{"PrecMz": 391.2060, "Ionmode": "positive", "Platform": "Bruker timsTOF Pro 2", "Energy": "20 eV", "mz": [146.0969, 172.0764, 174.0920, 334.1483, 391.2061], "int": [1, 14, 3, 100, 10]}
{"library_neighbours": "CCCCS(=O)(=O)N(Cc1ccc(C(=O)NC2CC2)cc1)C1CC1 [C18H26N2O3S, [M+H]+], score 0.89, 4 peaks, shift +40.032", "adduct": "[M+H]+", "candidate_formulas": "C21H30N2O3S (+2.6 ppm), C18H28F2N2O5 (+5.4 ppm), C11H32ClN8O3P (-9.3 ppm); 80 CHNOPSFCl formulas within 10 ppm", "formula": "C21H30N2O3S", "smiles": "O=C(NC1CC1)c1ccc(CN(C2CC2)S(=O)(=O)CC2CCCCC2)cc1"}
